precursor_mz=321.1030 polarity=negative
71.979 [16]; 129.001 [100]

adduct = [M-H]-
neutral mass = 322.1100
candidate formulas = C15H24Cl2O3 (+0.1 ppm), C14H18N4O3S (+1.0 ppm), C11H16F2N4O5 (+4.3 ppm), C17H20FO3P (-9.7 ppm); 60 CHNOPSFCl formulas within 10 ppm
formula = C14H18N4O3S
smiles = CCOc1cccc(CNC(=O)CSc2n[nH]c(=O)n2C)c1
name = N-[(3-ethoxyphenyl)methyl]-2-[(4-methyl-5-oxo-4,5-dihydro-1H-1,2,4-triazol-3-yl)sulfanyl]acetamide
instrument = Bruker timsTOF Pro 2
collision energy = 60 eV
ccs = 173.6
